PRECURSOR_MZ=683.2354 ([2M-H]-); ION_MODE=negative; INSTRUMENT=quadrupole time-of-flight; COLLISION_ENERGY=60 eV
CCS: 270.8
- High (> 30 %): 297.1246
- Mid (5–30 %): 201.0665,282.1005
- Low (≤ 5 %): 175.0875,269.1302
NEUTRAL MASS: 342.1216
FORMULA: C18H18N2O5
FRAGMENTS: 297.1246 C17H17N2O3-; 201.0665 C11H9N2O2-; 175.0875 C10H11N2O-
GROUPS: carboxylic acid; amide; benzene ring; furan
SMILES: N(C(=O)c1c(C)coc1CC(=O)O)c1cccc(NC(=O)C2CC2)c1
